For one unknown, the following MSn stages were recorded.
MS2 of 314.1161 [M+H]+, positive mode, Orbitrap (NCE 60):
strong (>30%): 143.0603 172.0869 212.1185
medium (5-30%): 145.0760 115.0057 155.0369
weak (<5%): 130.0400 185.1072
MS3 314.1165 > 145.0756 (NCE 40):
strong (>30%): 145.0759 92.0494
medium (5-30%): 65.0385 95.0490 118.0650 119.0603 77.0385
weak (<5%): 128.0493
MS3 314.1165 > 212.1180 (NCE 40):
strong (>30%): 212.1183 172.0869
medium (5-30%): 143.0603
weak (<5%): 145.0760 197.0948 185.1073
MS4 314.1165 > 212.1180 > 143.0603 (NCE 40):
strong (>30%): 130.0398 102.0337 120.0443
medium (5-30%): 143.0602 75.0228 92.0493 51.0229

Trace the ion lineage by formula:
C16H17ClN5+ -(C7H8ClN3)-> C9H9N2+
C16H17ClN5+ -(C3H3ClN2)-> C13H14N3+ -(C4H7N)-> C9H7N2+
Formula: C16H16ClN5
Smiles: Cc1nc2ccccc2nc1N1CC(Cn2cc(Cl)cn2)C1
